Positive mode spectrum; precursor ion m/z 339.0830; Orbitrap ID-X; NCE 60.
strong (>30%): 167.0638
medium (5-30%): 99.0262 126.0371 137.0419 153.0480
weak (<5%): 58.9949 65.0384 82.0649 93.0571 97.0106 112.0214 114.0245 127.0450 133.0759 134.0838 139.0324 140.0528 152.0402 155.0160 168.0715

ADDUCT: [M+H]+
FORMULA: C15H18N2O3S2
FRAGMENTS: 167.0638 C8H11N2S+; 137.0419 C8H9S+; 126.0371 C6H8NS+
RDBE: 8
NAME: N'-[1-(5-ethyl-2-thienyl)ethylidene]-4-methoxybenzenesulfonohydrazide
SMILES: CCc1ccc(C(C)=NNS(=O)(=O)c2ccc(OC)cc2)s1
